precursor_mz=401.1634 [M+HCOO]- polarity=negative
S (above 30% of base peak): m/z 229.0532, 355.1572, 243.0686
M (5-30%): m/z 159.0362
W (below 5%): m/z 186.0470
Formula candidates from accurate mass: C19H21FN4O2 (+1.0 ppm), C9H22F2N10OS (-4.2 ppm), C21H24O5 (+7.9 ppm); 61 CHNOPSFCl formulas within 10 ppm
Best-fit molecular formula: C19H21FN4O2
Parent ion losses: CH2O2 (formic acid from the adduct) to 355.1572
Enter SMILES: CC1CCC(O)(Cn2cnc3c(cnn3-c3ccc(F)cc3)c2=O)CC1
Instrument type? Bruker timsTOF Pro 2
Energy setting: stepped 20/40/60 eV
CCS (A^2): 199.3
